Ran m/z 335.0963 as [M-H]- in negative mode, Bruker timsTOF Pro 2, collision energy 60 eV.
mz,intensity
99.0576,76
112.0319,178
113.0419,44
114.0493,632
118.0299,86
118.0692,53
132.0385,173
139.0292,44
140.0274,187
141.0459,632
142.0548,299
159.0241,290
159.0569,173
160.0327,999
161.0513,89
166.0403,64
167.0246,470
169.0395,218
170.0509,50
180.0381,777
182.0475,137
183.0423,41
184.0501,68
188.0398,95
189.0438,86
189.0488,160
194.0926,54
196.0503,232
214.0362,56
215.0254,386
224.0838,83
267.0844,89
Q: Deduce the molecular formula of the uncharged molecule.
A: C15H14F2N4O3
Q: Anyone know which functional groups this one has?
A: amide, lactam, benzene ring, piperazine, pyrazole
Q: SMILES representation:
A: O=C1CN(C(=O)c2c[nH]nc2-c2cccc(OC(F)F)c2)CCN1
